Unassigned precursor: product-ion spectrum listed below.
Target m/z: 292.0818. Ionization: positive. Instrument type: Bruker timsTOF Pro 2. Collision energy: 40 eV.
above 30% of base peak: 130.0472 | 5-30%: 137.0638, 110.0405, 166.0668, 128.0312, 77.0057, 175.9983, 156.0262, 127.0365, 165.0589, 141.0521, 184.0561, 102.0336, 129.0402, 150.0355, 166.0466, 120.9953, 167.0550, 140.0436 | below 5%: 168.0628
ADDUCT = [M+H]+
NEUTRAL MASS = 291.0741
FRAGMENTS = 166.0668 C9H9FNO+; 137.0638 C5H13O2S+; 130.0472 C6H6F2N+; 128.0312 C6H4F2N+; 110.0405 C6H5FN+
FORMULA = C12H15F2NO3S
SMILES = C(C)(C(=O)Nc1cc(F)ccc1F)S(=O)(=O)C(C)C
